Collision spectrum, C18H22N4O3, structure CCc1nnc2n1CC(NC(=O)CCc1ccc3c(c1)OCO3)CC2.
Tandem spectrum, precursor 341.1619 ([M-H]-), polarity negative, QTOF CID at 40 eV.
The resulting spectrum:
major at m/z 110.0712 165.1140 192.0671.
moderate at m/z 95.0489 109.0658 119.0510 121.0296 144.0477 147.0447 148.0870 341.1608.
minor at m/z 93.0337 94.0419 107.0512 107.0563 109.0627 135.0436 146.0350 180.0668.
CCS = 185.7
